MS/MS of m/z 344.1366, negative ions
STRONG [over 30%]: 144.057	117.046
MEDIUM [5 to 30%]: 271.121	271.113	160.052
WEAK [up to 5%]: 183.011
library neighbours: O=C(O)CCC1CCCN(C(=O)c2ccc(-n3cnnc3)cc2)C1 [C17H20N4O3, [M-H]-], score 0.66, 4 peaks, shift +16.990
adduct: [M+HCOO]-
formula: C15H17N5O2
precursor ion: C16H18N5O4-
smiles: NC(=O)C1CCCN(C(=O)c2ccc(-n3cnnc3)cc2)C1
instrument: Bruker timsTOF Pro 2
collision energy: 60 eV
ccs: 180.3
